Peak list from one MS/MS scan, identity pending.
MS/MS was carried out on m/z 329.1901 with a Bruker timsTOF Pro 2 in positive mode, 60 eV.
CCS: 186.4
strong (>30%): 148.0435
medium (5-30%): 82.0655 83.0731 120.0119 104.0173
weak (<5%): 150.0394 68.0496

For [M+H]+ the neutral molecule weighs 329.1901 - 1.0073 = 328.1828.
We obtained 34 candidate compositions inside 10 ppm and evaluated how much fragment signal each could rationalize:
C14H22F2N6O +1.5 ppm, 97%
C16H28N2O3S +2.3 ppm, 100%
C12H27F2N4O2P -3.5 ppm, 100%
C14H25FN6S -5.2 ppm, 100%
C9H25FN8O2S +7.0 ppm, 100%
Product-ion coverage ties C16H28N2O3S with C14H25FN6S; formula assigned as C16H28N2O3S (+2.3 ppm, RDBE 4).
So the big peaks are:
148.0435 C5H10NO2S+, loss of C11H19NO
120.0119 C3H6NO2S+, loss of C13H23NO
104.0173 C3H6NOS+, loss of C13H23NO2
83.0731 C5H9N+, loss of C11H20NO3S
82.0655 C5H8N+, loss of C11H21NO3S
Substructures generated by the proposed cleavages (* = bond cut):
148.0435 *CN1CCS(=O)(=O)CC1
Formula C16H28N2O3S - structure C1(N(CC2CC2)C(=O)CN2CCS(=O)(=O)CC2)CCCCC1.
